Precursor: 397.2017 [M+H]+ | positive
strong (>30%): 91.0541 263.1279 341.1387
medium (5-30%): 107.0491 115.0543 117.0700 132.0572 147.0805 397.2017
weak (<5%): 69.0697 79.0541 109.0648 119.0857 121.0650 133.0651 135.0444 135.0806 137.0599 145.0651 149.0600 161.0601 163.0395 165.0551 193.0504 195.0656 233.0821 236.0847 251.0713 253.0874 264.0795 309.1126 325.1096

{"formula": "C24H28O5", "fragments": "341.1387 C20H21O5+; 263.1279 C15H19O4+; 91.0541 C7H7+", "neutral_losses": "C4H8 (butene) to 341.1387", "diagnostic_ions": "107.0491 = hydroxybenzyl; 91.0541 = benzyl/tropylium", "smiles": "COc1ccc(C=CC(=O)c2c(OC)cc(OC)c(CC=C(C)C)c2OC)cc1", "instrument": "Orbitrap ID-X", "collision_energy": "merged NCE 20/30/60"}
